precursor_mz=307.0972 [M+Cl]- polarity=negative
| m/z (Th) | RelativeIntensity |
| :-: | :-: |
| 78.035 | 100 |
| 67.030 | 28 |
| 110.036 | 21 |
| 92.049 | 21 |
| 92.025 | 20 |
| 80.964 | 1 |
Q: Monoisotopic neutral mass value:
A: 272.1273
Q: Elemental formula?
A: C14H16N4O2
Q: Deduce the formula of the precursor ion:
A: C14H16ClN4O2-
Q: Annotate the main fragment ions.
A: 110.036 C4H4N3O-; 92.049 C6H6N-; 92.025 C4H2N3-; 78.035 C5H4N-; 67.030 C3H3N2-
Q: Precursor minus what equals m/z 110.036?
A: C10H12ClNO
Q: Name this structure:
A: N-[(2R,3S)-2-(pyridin-4-yl)oxan-3-yl]-1H-pyrazole-3-carboxamide
Q: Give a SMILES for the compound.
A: O=C(NC1CCCOC1c1ccncc1)c1cc[nH]n1
Q: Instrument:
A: Bruker timsTOF Pro 2
Q: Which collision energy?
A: 60 eV
Q: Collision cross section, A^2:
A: 168.5
